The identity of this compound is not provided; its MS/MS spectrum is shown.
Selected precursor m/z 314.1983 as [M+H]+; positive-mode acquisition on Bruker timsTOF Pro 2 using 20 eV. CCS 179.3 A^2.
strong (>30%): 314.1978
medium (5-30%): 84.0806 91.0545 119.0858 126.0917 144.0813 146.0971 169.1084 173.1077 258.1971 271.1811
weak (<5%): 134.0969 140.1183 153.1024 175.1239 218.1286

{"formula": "C17H23N5O", "name": "N-(cyclobutylmethyl)-2-[5-(3-phenylpropyl)-1H-1,2,3,4-tetrazol-1-yl]acetamide", "smiles": "n1nnn(CC(=O)NCC2CCC2)c1CCCc1ccccc1"}
